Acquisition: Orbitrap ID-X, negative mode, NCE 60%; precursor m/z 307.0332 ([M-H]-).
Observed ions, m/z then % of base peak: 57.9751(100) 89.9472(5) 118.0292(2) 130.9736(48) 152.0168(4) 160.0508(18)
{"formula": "C12H12N4O2S2", "name": "N-(3-cyano-4,5-dimethyl-2-furyl)-2-[(5-methyl-1,3,4-thiadiazol-2-yl)sulfanyl]acetamide", "smiles": "Cc1nnc(SCC(=O)Nc2oc(C)c(C)c2C#N)s1"}
